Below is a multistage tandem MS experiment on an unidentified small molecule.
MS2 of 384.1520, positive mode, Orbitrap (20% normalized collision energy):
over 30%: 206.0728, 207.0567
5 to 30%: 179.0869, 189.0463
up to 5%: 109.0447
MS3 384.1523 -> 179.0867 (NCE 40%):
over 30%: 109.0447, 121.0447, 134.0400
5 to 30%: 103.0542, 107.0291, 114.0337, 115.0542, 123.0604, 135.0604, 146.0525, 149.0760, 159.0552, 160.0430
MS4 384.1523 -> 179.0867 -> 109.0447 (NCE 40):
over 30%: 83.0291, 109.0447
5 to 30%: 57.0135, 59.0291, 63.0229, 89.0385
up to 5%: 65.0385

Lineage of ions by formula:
C21H20F2N3O2+ -(C10H8FN3O)-> C11H12FO+ -(C4H6O)-> C7H6F+
Q: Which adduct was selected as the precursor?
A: [M+H]+
Q: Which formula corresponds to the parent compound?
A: C21H19F2N3O2
Q: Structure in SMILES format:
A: O=C(NC1(c2ccc(F)cc2)CCOCC1)c1ccn(-c2ccccc2F)n1
